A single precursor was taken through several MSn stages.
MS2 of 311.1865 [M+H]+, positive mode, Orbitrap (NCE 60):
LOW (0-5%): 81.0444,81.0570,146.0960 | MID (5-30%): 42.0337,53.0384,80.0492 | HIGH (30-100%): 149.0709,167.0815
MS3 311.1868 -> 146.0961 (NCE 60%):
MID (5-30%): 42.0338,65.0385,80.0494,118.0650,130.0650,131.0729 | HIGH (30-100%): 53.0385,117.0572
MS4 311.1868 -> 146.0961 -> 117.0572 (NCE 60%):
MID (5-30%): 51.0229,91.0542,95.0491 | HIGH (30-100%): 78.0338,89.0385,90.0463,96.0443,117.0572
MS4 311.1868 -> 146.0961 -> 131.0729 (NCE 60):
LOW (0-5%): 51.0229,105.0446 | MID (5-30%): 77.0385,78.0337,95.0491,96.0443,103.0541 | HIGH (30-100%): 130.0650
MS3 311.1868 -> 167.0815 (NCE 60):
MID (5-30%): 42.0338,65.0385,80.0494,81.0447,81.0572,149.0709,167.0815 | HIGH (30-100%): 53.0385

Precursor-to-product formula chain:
C18H23N4O+ -(C8H11N3O)-> C10H12N+ -(C2H5)-> C8H7N+
C18H23N4O+ -(C8H11N3O)-> C10H12N+ -(CH3)-> C9H9N+
Q: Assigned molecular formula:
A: C18H22N4O
Q: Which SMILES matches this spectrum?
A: Cn1nc(C(=O)N2CCC(c3ccccn3)CC2)cc1C1CC1
